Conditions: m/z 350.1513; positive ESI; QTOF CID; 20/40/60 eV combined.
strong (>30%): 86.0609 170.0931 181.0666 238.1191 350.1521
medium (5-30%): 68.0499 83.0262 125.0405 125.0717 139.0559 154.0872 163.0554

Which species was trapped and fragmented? [M+H]+. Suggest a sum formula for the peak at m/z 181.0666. C10H10FO2+. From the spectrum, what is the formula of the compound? C17H20FN3O4. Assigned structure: Cc1noc(C2CC(O)CN2C(=O)CCCOc2ccccc2F)n1. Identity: 4-(2-fluorophenoxy)-1-[(2R,4R)-4-hydroxy-2-(3-methyl-1,2,4-oxadiazol-5-yl)pyrrolidin-1-yl]butan-1-one.
